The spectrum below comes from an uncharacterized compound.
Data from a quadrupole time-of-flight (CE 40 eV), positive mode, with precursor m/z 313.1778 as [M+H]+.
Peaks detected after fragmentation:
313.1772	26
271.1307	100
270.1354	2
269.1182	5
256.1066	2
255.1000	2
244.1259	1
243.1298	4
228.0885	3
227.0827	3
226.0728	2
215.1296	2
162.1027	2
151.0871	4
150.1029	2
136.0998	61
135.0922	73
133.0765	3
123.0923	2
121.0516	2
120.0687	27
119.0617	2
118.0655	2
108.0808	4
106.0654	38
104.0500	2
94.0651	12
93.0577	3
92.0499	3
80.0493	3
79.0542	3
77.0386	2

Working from [M+H]+: M = 313.1778 - 1.0073 = 312.1705 Da.
Elemental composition C16H20N6O (+2.1 ppm, RDBE 10), picked from 31 formulas within 10 ppm.
Fragment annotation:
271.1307 C13H15N6O+, loss of propene (C3H6)
228.0885 C11H10N5O+, loss of C5H11N
136.0998 C8H12N2+, loss of C8H9N4O
135.0922 C8H11N2+, loss of C8H10N4O
120.0687 C7H8N2+, loss of C9H13N4O
106.0654 C7H8N+, loss of C9H13N5O
94.0651 C6H8N+, loss of C10H13N5O
80.0493 C5H6N+, loss of C11H15N5O
The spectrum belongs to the C16H20N6O compound n1(Cc2ccnc(N(C)C)c2)cnc2c(cnn2C(C)C)c1=O.
